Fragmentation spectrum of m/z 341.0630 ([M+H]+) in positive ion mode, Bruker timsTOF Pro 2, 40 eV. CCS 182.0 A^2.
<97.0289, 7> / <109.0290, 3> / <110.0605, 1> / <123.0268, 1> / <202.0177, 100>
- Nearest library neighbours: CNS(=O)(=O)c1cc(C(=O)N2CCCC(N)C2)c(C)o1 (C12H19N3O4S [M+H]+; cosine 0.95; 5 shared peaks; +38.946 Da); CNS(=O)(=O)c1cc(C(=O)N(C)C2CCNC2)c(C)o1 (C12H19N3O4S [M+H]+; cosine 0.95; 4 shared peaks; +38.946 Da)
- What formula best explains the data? C14H16N2O4S2
- What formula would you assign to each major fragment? 202.0177 C7H8NO4S+; 109.0290 C6H5O2+
- Identify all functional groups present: amide, sulfonamide, furan, thiophene
- Which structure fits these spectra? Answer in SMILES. CNS(=O)(=O)c1cc(C(=O)N2CCc3sccc3C2)c(C)o1
